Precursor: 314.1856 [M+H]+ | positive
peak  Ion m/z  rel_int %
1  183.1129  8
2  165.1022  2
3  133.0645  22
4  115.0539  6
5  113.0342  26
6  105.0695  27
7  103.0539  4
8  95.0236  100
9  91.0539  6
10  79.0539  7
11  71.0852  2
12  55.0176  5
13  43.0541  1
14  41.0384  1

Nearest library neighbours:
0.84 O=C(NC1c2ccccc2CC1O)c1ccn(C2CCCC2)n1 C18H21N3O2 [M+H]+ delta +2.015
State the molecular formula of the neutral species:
C18H23N3O2
Note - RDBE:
9
SMILES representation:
C1(NC(=O)c2ccn(C(CC)CC)n2)c2ccccc2CC1O
Which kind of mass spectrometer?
Orbitrap ID-X
Energy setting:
NCE 60%
